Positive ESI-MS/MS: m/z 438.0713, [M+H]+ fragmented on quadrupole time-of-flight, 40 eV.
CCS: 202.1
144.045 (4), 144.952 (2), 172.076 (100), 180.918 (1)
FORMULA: C19H20ClN3O3S2
PRECURSOR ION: C19H21ClN3O3S2+
FRAGMENTS: 172.076 C11H10NO+; 144.045 C9H6NO+
SMILES: CCn1cc(C(=O)N2CCN(S(=O)(=O)c3ccc(Cl)s3)CC2)c2ccccc21
